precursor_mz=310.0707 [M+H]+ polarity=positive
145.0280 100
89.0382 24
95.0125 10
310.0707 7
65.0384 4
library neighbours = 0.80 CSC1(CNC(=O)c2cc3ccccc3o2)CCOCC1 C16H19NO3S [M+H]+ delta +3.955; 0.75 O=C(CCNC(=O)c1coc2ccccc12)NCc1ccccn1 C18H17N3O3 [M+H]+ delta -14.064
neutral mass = 309.0637
formula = C17H11NO5
fragments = 145.0280 C9H5O2+; 89.0382 C7H5+
groups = ester, benzene ring, furan
smiles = O=C(OCc1cc(-c2ccco2)on1)c1cc2ccccc2o1
instrument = Orbitrap ID-X
collision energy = merged NCE 15/20/60
